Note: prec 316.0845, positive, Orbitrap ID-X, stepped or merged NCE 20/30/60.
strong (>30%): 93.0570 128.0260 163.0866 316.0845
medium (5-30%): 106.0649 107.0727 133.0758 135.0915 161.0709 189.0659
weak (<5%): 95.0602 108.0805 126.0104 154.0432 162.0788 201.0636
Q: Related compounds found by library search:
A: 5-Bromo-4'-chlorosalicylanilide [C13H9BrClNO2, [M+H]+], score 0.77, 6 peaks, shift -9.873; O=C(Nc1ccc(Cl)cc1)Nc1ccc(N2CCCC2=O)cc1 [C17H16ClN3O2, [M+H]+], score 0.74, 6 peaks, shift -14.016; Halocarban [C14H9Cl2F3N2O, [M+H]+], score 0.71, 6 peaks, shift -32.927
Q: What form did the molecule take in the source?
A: [M+H]+
Q: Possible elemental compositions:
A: C15H14N3O3P (-0.2 ppm), C7H15F5N3O3P (+0.3 ppm), C16H14ClN3O2 (-0.7 ppm), C11H17ClF3N3S (-3.7 ppm); 23 CHNOPSFCl formulas within 5 ppm
Q: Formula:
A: C16H14ClN3O2
Q: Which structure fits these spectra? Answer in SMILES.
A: c1cc2c(cc1NC(=O)Nc1cccc(Cl)c1)CC(=O)N2C
